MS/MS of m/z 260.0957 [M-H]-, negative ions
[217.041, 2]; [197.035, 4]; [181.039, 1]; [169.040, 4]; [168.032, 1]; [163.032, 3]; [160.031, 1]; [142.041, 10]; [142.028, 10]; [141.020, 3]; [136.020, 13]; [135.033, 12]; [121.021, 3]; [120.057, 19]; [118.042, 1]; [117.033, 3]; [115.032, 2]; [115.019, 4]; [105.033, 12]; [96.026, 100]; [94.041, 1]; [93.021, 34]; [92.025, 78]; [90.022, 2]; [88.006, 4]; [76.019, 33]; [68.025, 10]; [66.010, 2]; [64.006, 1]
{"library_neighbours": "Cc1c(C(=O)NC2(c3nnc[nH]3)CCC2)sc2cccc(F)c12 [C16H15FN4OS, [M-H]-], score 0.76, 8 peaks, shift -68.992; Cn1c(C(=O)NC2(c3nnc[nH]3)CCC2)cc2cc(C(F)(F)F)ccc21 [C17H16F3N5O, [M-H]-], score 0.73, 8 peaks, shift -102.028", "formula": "C12H12FN5O", "fragments": "120.057 C6H6N3-; 96.026 C5H3FN-; 93.021 C3HN4-; 92.025 C4H2N3-; 76.019 C5H2N-", "rdbe": "9", "smiles": "c1ncc(C(=O)NC2(c3nnc[nH]3)CCC2)cc1F", "instrument": "Bruker timsTOF Pro 2", "collision_energy": "60 eV", "ccs": "156.1"}
